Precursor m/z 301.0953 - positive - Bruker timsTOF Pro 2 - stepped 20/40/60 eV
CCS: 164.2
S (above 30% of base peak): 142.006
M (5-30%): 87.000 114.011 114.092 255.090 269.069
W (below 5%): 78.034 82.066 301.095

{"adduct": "[M+H]+", "candidate_formulas": "C13H17ClN2O4 (+1.1 ppm), C14H12F4N2O (-1.8 ppm), C9H18FN2O6P (-2.1 ppm), C7H18ClN6O3P (+4.6 ppm), C9H21N2O5PS (-9.5 ppm); 49 CHNOPSFCl formulas within 10 ppm", "formula": "C13H17ClN2O4", "groups": "carboxylic acid; amide; methoxy; pyrrolidine; aryl chloride", "smiles": "COCC1(C(=O)O)CCCN1C(=O)c1cc(Cl)cn1C"}
